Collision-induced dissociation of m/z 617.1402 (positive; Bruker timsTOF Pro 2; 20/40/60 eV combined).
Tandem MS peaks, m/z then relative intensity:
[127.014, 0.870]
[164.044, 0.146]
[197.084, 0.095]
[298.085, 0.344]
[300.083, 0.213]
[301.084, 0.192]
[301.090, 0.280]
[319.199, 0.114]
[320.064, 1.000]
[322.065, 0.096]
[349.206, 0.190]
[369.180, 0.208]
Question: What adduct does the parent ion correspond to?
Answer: [2M+Na]+
Question: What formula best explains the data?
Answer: C14H16ClNO4
Question: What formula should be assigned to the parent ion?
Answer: C28H32Cl2N2NaO8+
Question: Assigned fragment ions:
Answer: 320.064 C14H16ClNNaO4+, 164.044 C7H9NaO3+
Question: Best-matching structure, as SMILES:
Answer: O=C(O)C1CCCN1C(=O)COCc1ccccc1Cl
